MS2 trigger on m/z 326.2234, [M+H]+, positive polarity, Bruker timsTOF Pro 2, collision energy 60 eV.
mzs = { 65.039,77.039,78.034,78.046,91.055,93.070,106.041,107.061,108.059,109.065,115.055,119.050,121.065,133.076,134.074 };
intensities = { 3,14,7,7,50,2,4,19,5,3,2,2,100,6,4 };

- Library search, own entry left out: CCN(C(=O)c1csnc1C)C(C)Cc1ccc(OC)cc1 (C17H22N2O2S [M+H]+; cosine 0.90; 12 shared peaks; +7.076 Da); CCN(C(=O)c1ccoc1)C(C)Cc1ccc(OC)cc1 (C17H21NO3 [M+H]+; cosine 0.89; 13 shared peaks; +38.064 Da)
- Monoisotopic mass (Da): 325.2154
- Neutral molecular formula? C20H27N3O
- Identify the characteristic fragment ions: 91.055 = benzyl/tropylium, 77.039 = phenyl
- What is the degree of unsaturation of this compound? 9
- What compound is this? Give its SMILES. CCC(NC1CCN(c2ccccn2)CC1)c1cccc(OC)c1
